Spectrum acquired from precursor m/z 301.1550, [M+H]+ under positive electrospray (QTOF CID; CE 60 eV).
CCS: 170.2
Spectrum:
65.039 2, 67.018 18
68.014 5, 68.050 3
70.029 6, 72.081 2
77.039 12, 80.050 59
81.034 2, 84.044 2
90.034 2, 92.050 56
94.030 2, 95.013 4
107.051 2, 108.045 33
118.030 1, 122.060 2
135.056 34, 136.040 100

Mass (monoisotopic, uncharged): 300.1474. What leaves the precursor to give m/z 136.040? C10H15NO. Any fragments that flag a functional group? 77.039 = phenyl. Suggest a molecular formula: C17H20N2O3. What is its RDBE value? 9. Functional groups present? amide, benzene ring, pyridine. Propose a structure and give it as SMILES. C(NC(=O)c1c[nH]c(C)cc1=O)C(CC)Oc1ccccc1.
